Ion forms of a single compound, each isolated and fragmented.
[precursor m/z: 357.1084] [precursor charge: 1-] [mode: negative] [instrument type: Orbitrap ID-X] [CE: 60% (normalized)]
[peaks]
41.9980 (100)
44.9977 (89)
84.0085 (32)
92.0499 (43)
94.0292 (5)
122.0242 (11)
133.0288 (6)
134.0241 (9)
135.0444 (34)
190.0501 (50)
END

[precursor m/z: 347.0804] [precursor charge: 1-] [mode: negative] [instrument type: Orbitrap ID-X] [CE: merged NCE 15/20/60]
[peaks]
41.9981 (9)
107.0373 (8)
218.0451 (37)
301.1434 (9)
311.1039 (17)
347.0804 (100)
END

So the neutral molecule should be 312.1102 from 357.1084 as [M+HCOO]-; 312.1110 from 347.0804 as [M+Cl]-.
formula: C17H16N2O4
fragments: from the [M+Cl]- precursor, 311.1039 C17H15N2O4-; 218.0451 C11H8NO4-; 41.9981 CNO-
smiles: c1(-c2ccc(C(O)CNC(=O)Nc3ccccc3)o2)ccco1
